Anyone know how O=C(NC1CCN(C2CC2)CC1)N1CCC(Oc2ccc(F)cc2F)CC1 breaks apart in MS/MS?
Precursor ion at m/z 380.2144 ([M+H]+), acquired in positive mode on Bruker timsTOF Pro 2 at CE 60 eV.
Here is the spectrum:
strong (>30%): 113.0205 124.1128 143.0310 167.1189
medium (5-30%): 82.0656 84.0814 96.0814 110.0605 115.0363 121.0456 122.0970 127.0360 129.0152 141.0269 141.0515 169.0466
